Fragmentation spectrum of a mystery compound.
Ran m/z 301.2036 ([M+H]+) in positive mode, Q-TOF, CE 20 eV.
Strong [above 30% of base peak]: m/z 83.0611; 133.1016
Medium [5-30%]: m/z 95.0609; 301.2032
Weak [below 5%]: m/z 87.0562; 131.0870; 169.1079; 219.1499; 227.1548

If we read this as [M+H]+, the neutral should be 301.2036 - 1.0073 = 300.1963 Da.
11 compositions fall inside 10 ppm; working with C17H24N4O (+4.4 ppm; RDBE 8).
Going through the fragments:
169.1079 C7H13N4O+, loss of C10H12
133.1016 C10H13+, loss of C7H12N4O
95.0609 C5H7N2+, loss of C12H18N2O
87.0562 C3H7N2O+, loss of C14H18N2
83.0611 C4H7N2+, loss of C13H18N2O
Here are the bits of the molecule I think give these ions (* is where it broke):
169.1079 *NC(=O)N(C)Cc1cnn(C)c1
133.1016 *C(C)c1cc(C)cc(C)c1
95.0609 *Cc1cnn(C)c1
87.0562 *CN(C)C(=O)N*
Hit: 1-[1-(3,5-dimethylphenyl)ethyl]-3-methyl-3-[(1-methyl-1H-pyrazol-4-yl)methyl]urea, C17H24N4O, Cc1cc(C)cc(C(C)NC(=O)N(C)Cc2cnn(C)c2)c1
Stereo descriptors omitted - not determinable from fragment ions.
